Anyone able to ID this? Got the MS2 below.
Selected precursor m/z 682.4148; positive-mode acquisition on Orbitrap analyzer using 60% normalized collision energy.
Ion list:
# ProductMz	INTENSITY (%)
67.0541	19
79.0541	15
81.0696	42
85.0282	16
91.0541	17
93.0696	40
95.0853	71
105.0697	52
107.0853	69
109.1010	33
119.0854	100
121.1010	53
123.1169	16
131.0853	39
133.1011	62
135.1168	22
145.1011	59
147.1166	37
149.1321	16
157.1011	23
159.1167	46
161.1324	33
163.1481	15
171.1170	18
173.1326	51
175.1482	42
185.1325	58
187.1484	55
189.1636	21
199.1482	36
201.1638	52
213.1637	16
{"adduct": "[M+NH4]+", "formula": "C36H56O11", "groups": "carboxylic acid, ester, alcohol, glycoside", "name": "Ilexhainanoside D", "smiles": "CC1(C)CCC2(C(=O)OC3OC(CO)C(O)C(O)C3O)CCC3(C)C(=CCC4C5(C)CCC(O)C(C)(C(=O)O)C5CCC43C)C2C1O"}
